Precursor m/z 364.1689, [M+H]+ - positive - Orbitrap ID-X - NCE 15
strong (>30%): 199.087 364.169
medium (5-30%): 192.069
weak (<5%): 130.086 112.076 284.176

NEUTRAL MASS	363.1617
FORMULA	C18H25N3O3S
RDBE	8
SMILES	Cc1ccccc1-n1ncc(C(=O)N(C)CC(C)(C)S(C)(=O)=O)c1C
